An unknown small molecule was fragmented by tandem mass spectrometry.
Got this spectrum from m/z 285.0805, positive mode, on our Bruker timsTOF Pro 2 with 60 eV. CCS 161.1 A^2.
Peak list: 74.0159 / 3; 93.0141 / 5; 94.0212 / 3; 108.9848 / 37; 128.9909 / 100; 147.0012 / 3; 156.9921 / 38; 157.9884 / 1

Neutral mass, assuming [M+H]+: 285.0805 - 1.0073 = 284.0732 Da.
Candidate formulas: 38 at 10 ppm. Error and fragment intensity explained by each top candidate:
C13H14ClFN2O2 +1.5 ppm, 100%
C11H13FN4O2S -3.9 ppm, 100%
C9H12F4N4S +4.7 ppm, 98%
Tied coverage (C13H14ClFN2O2 / C11H13FN4O2S). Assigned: C13H14ClFN2O2 | +1.5 ppm | RDBE 7
Product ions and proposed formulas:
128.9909 C6H3ClF+, loss of C7H12N2O2
93.0141 C6H2F+, loss of C7H13ClN2O2
Fragmentation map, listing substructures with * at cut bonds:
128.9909 *c1ccc(Cl)c(F)c1
93.0141 *c1ccc(*)c(F)c1
Result: (3S,4S)-1-(4-chloro-3-fluorobenzoyl)-4-methylpyrrolidine-3-carboxamide | C13H14ClFN2O2 | CC1CN(C(=O)c2ccc(Cl)c(F)c2)CC1C(N)=O
